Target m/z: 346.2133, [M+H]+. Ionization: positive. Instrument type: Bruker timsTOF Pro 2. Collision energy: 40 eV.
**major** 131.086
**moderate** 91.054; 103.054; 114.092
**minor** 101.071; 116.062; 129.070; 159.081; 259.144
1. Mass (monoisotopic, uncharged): 345.2052
2. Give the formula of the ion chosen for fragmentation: C19H28N3O3+
3. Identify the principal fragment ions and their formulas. 131.086 C10H11+; 103.054 C8H7+; 91.054 C7H7+
4. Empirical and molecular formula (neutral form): C19H27N3O3
5. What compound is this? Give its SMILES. O=C(CNC(=O)C1(c2ccccc2)CCC1)NCCN1CCOCC1
